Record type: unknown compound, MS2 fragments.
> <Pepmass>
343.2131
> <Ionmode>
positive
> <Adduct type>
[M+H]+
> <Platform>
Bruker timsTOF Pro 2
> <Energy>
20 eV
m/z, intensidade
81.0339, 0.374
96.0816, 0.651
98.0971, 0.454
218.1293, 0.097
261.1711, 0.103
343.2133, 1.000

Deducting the [M+H]+ adduct from the precursor gives 343.2131 - 1.0073 = 342.2058 Da.
Accurate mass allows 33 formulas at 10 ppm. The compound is C19H26N4O2 (+0.7 ppm, 9 rings plus double bonds).
Peak-by-peak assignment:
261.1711 C14H21N4O+, loss of C5H6O
218.1293 C12H16N3O+, loss of C7H11NO
98.0971 C6H12N+, loss of C13H15N3O2
96.0816 C6H10N+, loss of C13H17N3O2
81.0339 C5H5O+, loss of C14H22N4O
Substructure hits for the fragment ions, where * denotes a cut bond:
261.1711 *N(C(=O)c1cc(N(C)C)ccn1)C1CCN(C)CC1
218.1293 *c1ccnc(C(=O)N(*)C2CCN(C)CC2)c1
98.0971 *C1CCN(C)CC1
96.0816 *C1CCN(C)CC1
Spectrum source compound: CN1CCC(N(Cc2ccco2)C(=O)c2cc(N(C)C)ccn2)CC1, C19H26N4O2.
